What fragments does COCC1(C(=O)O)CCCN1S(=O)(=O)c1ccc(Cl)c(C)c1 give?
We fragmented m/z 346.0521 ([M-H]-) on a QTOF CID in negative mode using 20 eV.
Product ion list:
  125.0164: 0.05
  187.9703: 0.07
  188.9782: 1.00
  206.0744: 0.06
  270.0365: 0.21
  346.0535: 0.16
Ion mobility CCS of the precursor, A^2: 173.3
